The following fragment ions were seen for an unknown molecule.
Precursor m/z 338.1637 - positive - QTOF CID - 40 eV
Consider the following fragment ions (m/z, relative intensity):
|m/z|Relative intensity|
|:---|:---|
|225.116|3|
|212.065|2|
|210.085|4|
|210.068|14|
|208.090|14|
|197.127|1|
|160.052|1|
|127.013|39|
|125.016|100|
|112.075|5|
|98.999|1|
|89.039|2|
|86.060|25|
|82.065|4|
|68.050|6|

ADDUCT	[M+H]+
FORMULA	C17H24ClN3O2
SMILES	O=C(NC1CCN(Cc2ccc(Cl)cc2)CC1)C1CC(O)CN1
NAME	N-{1-[(4-chlorophenyl)methyl]piperidin-4-yl}-4-hydroxypyrrolidine-2-carboxamide
